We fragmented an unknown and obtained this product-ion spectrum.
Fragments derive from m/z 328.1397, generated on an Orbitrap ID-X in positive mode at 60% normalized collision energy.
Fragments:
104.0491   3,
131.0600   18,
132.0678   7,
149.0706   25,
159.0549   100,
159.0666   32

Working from [M+H]+: M = 328.1397 - 1.0073 = 327.1324 Da.
Formula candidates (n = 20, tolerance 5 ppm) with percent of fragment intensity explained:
C11H18ClN9O +0.4 ppm, 100%
C10H18N9O2P +1.0 ppm, 100%
C11H26ClN5S2 +1.9 ppm, 68%
C16H17N5O3 -2.2 ppm, 100%
C16H20ClF2N3 +3.2 ppm, 83%
Candidate C16H17N5O3 preferred (-2.2 ppm, RDBE 11); candidates such as C11H18ClN9O achieve the same coverage only with more heteroatom kinds.
Consistent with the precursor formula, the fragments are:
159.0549 C9H7N2O+, loss of C7H11N3O2
132.0678 C8H8N2+, loss of C8H10N3O3
131.0600 C8H7N2+, loss of C8H11N3O3
Annotation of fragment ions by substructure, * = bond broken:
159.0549 *C(=O)c1ccc2c(c1)ncn2C
132.0678 *c1ccc2c(c1)ncn2C
131.0600 *c1ccc2c(c1)ncn2C
The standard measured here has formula C16H17N5O3 and structure C(=O)(c1ccc2c(c1)ncn2C)N1CCC2(C1)NC(=O)N(C)C2=O.
